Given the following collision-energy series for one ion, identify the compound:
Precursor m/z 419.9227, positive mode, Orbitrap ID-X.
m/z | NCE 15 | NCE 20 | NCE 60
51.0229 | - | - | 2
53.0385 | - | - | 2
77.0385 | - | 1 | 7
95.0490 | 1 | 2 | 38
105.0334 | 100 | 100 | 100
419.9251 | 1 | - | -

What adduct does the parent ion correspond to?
[M+H]+
What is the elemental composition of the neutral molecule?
C17H11Br2NO2
Elucidated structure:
Brc1cc(Br)c(OC(=O)c2ccccc2)c2nc(C)ccc12
Structure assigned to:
Broxaldine
